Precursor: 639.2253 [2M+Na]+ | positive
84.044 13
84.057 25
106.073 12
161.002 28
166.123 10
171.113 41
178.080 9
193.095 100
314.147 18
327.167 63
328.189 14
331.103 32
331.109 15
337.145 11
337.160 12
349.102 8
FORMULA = C15H17FN2O4
GROUPS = amide; imide; phenol; benzene ring; aryl fluoride
SMILES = CCCN(C(=O)c1c(O)cccc1F)C1CC(=O)N(C)C1=O
INSTRUMENT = Bruker timsTOF Pro 2
COLLISION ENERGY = 60 eV
CCS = 234.8
